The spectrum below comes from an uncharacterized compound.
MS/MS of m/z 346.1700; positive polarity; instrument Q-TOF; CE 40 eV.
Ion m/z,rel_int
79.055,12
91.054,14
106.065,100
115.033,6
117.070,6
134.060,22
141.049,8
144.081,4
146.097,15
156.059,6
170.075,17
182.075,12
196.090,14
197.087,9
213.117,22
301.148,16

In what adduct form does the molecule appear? [M+H]+. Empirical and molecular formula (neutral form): C17H23N5OS. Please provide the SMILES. CCc1nsc(N2CCCN(C(C(N)=O)c3ccccc3)CC2)n1.
